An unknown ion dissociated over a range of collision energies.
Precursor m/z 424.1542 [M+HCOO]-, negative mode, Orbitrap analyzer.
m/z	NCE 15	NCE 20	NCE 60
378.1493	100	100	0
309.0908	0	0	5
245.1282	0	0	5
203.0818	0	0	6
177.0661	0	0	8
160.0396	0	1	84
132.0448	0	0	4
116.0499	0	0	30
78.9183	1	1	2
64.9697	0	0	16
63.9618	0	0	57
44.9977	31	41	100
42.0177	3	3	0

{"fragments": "378.1493 C18H24N3O4S-; 116.0499 C8H6N-; 64.9697 HO2S-; 63.9618 O2S-", "formula": "C18H25N3O4S", "smiles": "O=C(NCC(=O)N1CCN(C2CCS(=O)(=O)CC2)CC1)c1ccccc1"}
